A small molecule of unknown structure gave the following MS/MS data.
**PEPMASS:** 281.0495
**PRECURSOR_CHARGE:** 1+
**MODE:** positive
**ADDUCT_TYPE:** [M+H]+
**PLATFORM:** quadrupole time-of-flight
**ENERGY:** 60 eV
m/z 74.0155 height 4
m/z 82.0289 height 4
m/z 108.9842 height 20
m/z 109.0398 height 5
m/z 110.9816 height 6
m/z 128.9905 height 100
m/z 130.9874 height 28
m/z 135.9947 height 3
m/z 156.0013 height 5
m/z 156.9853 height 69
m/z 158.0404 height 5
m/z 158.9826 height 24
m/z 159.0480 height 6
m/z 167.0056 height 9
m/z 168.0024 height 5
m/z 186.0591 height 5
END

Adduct [M+H]+ -> M = 281.0495 - 1.0073 = 280.0422 Da
Accurate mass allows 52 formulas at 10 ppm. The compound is C13H10ClFN2O2 (+2.6 ppm, 9 rings plus double bonds).
MS2 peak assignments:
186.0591 C11H7FN2+, loss of C2H4ClO2
156.9853 C7H3ClFO+, loss of C6H8N2O
156.0013 C7H4ClFN+, loss of C6H7NO2
128.9905 C6H3ClF+, loss of C7H8N2O2
108.9842 C6H2Cl+, loss of C7H9FN2O2
Structural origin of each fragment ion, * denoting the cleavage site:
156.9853 *C(=O)c1cc(Cl)ccc1F
128.9905 *c1cc(Cl)ccc1F
108.9842 *c1ccc(Cl)cc1*
Identified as COc1ccc(NC(=O)c2cc(Cl)ccc2F)cn1 (molecular formula C13H10ClFN2O2).
